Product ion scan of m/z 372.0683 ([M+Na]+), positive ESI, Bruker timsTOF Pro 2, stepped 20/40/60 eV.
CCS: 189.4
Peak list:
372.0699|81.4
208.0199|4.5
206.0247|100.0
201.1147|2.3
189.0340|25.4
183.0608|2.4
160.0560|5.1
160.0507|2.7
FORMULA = C17H16FNO4S
SMILES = CC(NC(=O)c1cc2c(s1)CCOC2)(C(=O)O)c1ccc(F)cc1
